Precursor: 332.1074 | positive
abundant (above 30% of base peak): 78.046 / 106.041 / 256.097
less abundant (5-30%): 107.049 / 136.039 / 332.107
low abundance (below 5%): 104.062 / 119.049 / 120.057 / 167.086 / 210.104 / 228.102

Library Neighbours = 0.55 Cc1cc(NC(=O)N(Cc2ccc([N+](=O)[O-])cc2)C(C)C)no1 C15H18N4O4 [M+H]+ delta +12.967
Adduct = [M+H]+
Formula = C16H17N3O3S
Class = Nitrobenzenes
Smiles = N=C(N)SCCc1ccc(OCc2ccc([N+](=O)[O-])cc2)cc1
Name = 2-[4-[(4-nitrophenyl)methoxy]phenyl]ethyl carbamimidothioate
Instrument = Orbitrap ID-X
Collision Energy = merged NCE 15/20/30/60
